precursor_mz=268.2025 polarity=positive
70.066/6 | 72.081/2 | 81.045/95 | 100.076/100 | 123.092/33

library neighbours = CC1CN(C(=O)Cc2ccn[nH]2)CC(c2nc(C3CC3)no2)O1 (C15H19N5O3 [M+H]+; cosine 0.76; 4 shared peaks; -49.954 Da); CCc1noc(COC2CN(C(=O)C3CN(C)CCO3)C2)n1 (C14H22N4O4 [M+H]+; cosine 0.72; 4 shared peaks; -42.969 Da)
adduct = [M+H]+
candidate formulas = C7H25N9S (-0.5 ppm), C14H25N3O2 (+2.0 ppm), C11H26FN3O3 (-2.2 ppm), C9H26ClN7 (+5.2 ppm), C7H22FN9O (+7.8 ppm)
formula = C14H25N3O2
fragments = 123.092 C7H11N2+, 100.076 C5H10NO+, 81.045 C4H5N2+, 70.066 C4H8N+
smiles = C1COCC(CCOC)N1Cc1nccn1C(C)C
instrument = Bruker timsTOF Pro 2
collision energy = 40 eV
ccs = 161.2
